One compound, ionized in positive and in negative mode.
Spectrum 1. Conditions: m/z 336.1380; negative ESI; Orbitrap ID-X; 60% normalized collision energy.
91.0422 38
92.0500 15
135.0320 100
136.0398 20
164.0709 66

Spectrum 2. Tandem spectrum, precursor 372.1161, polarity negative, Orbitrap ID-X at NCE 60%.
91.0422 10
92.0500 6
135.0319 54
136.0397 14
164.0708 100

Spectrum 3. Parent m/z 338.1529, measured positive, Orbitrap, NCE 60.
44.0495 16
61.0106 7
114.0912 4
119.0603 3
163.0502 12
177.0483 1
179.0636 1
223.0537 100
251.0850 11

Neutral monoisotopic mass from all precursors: 337.1453 from 336.1380 as [M-H]-; 337.1467 from 372.1161 as [M+Cl]-; 337.1456 from 338.1529 as [M+H]+.
What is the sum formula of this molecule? C16H23N3O3S. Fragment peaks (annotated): from the [M-H]- precursor, 164.0709 C9H10NO2-; 136.0398 C7H6NO2-; 135.0320 C7H5NO2-; 92.0500 C6H6N-; 91.0422 C6H5N-. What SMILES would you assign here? CCOC(=O)c1ccc(NC(=S)NCCN2CCOCC2)cc1.
